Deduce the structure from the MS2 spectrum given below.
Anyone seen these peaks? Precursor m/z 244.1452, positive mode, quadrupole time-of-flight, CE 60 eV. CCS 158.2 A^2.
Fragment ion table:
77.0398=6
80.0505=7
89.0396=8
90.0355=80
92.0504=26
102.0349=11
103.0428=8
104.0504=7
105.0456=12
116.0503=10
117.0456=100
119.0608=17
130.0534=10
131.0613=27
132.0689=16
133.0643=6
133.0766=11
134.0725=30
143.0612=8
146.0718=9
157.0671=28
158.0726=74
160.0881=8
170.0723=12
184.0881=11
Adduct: [M+H]+
Neutral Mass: 243.1372
Precursor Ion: C14H18N3O+
Fragments: 158.0726 C9H8N3+, 117.0456 C7H5N2+, 90.0355 C6H4N+
Formula: C14H17N3O
Rdbe: 8
Groups: nitrile, pyridine, morpholine
Smiles: N1(c2nccc(C)c2C#N)CCOC(C2CC2)C1
